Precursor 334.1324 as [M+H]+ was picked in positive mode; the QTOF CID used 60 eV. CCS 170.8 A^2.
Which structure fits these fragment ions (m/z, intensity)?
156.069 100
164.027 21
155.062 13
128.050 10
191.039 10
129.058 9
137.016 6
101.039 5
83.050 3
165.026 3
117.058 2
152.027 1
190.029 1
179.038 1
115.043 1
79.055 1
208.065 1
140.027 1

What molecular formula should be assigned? C17H20ClN3O2
Structure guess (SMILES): O=C(CCC1CCOC1)NCc1c(Cl)cccc1-n1ccnc1
